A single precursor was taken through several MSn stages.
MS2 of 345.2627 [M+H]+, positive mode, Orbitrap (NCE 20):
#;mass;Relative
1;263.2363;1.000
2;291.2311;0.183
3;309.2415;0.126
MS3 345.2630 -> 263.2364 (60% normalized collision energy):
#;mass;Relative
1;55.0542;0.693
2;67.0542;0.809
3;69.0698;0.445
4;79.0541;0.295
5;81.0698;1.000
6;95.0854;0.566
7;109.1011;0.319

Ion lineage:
C19H37O5+ -(CH6O4)-> C18H31O+
- Which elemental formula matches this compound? C19H36O5
- What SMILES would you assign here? CC(C)(CCCCCC(O)CCCCCC(C)(C)C(=O)O)C(=O)O
- Known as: bempedoic acid
